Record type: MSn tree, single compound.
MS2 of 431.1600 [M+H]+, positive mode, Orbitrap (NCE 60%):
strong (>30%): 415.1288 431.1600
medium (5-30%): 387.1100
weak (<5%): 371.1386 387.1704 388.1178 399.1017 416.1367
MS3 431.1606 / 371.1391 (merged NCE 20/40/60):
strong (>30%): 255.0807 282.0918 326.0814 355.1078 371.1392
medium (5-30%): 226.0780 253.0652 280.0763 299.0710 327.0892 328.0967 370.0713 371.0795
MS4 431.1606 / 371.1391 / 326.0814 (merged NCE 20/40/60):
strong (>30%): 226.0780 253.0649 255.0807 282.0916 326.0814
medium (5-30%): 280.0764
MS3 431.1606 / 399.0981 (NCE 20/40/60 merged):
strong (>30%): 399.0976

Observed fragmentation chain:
C25H23N2O5+, minus C2H4O2 gives C23H19N2O3+, minus C2H7N gives C21H12NO3+
C25H23N2O5+, minus C2H8 gives C23H15N2O5+
Formula: C25H22N2O5
Smiles: CN(C)c1ccc2c(c1)Oc1cc(N(C)C)ccc1C21OC(=O)c2cc(C(=O)O)ccc21
